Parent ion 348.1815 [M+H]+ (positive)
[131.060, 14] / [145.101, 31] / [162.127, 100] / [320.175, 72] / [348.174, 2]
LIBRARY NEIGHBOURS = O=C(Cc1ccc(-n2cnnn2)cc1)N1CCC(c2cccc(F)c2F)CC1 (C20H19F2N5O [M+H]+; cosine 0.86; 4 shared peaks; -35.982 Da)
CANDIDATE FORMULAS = C12H22F5N5O (-0.7 ppm), C20H21N5O (-1.1 ppm), C14H26ClF4N3 (-2.6 ppm), C17H27F2NO2S (+3.4 ppm); 19 CHNOPSFCl formulas within 5 ppm
FORMULA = C20H21N5O
RDBE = 13
GROUPS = amide; benzene ring
SMILES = c1(CC(=O)N2CCc3ccccc3C2CC)ccc(-n2cnnn2)cc1
INSTRUMENT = Orbitrap ID-X
COLLISION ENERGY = NCE 15
